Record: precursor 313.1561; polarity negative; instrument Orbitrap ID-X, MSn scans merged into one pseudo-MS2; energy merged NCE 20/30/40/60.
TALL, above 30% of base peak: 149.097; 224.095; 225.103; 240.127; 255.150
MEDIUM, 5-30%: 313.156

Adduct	[M-H]-
Formula	C18H22N2O3
Groups	amide; methoxy; benzene ring; pyridine
Name	2-(4-tert-butylphenoxy)-N-(6-methoxypyridin-3-yl)acetamide
Smiles	COc1ccc(NC(=O)COc2ccc(C(C)(C)C)cc2)cn1
